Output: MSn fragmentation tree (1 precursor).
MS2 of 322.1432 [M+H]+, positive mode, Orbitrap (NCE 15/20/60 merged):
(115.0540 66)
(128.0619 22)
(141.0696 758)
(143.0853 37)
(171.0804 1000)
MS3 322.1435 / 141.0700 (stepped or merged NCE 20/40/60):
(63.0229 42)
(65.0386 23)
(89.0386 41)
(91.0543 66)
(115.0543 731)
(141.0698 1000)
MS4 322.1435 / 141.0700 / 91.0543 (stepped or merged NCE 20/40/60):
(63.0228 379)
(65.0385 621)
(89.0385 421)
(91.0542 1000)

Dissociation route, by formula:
C20H20NO3+, minus C9H11NO3 gives C11H9+, minus C4H2 gives C7H7+
{"formula": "C20H19NO3", "smiles": "COc1ccc2ccccc2c1CNCc1ccc2c(c1)OCO2", "name": "1-(1,3-benzodioxol-5-yl)-N-[(2-methoxynaphthalen-1-yl)methyl]methanamine"}
